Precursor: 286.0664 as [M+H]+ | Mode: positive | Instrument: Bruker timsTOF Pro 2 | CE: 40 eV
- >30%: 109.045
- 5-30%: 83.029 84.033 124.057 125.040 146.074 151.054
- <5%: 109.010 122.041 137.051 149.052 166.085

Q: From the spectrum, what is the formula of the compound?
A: C11H12FN3O3S
Q: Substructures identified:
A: sulfonamide; benzene ring; aryl fluoride
Q: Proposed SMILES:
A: Cc1cc(F)cc(S(=O)(=O)Nc2noc(CC)n2)c1
